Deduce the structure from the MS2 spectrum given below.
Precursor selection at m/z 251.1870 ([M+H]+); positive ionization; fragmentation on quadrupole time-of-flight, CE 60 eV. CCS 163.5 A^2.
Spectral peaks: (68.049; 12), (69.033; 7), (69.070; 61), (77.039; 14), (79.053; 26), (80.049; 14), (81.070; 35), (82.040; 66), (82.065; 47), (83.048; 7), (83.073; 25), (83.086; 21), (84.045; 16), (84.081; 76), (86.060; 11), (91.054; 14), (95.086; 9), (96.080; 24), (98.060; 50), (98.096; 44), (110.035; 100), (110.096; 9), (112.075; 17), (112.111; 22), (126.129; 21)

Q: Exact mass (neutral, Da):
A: 250.1794
Q: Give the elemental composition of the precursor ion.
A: C13H23N4O+
Q: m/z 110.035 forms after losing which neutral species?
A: C9H19N
Q: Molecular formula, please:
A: C13H22N4O
Q: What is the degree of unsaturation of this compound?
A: 5
Q: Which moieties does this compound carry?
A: urea; pyrazole
Q: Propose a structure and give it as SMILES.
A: CC(C)C1CCCN(C(=O)Nc2cn[nH]c2)CC1
